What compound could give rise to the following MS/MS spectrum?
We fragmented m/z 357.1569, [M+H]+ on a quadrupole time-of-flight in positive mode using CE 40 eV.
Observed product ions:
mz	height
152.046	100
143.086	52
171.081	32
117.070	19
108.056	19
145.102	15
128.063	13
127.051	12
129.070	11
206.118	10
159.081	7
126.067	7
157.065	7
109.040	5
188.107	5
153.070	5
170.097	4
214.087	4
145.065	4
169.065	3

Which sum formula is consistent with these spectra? C18H20N4O4. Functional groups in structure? carboxylic acid; methoxy; urea; benzene ring; piperidine; pyrimidine. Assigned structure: COc1nccc(NC(=O)N2CCC(c3ccccc3C(=O)O)CC2)n1.
